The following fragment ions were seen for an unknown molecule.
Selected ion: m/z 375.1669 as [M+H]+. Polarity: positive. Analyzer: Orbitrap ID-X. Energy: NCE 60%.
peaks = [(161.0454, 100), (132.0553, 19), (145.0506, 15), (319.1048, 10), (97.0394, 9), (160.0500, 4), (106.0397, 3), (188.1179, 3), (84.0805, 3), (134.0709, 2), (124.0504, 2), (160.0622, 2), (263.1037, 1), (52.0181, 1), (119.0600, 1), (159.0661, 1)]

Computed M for [M+H]+: 375.1669 - 1.0073 = 374.1596
With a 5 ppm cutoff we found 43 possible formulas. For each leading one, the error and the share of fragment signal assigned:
C11H22N10O3S -0.2 ppm, 93%
C18H22N4O5 +1.6 ppm, 93%
C19H18N8O -2.0 ppm, 99%
C12H23N8O4P +4.4 ppm, 93%
Best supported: C19H18N8O, mass error -2.0 ppm, RDBE 15.
What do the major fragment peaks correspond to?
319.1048 C15H11N8O+, loss of C4H8
132.0553 C7H6N3+, loss of C12H13N5O
Structural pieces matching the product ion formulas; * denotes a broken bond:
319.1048 *n1ncc2c(-c3nc(-c4cnc5cnccn45)no3)cc(C)nc21
132.0553 *c1cc(C)nc2c1cnn2*
Final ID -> c1c(C)nc2c(cnn2C(C)CC)c1-c1nc(-c2cnc3cnccn23)no1 | C19H18N8O
